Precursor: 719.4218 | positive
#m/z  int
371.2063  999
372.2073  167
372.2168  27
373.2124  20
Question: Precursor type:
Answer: [2M+Na]+
Question: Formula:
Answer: C18H28N4O3
Question: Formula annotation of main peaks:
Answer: 371.2063 C18H28N4NaO3+
Question: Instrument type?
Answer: Bruker timsTOF Pro 2
Question: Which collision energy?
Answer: 60 eV
Question: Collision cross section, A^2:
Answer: 276.1
